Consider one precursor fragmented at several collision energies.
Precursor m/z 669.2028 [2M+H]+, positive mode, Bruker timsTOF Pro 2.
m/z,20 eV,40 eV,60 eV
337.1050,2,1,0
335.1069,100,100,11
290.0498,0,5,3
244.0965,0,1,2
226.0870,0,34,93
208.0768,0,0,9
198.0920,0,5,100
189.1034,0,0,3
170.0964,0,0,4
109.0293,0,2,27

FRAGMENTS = 226.0870 C14H12NO2+, 198.0920 C13H12NO+, 109.0293 C6H5O2+
FORMULA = C16H18N2O4S
SMILES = CCNS(=O)(=O)c1ccc2c(c1)N(C(=O)c1ccoc1C)CC2
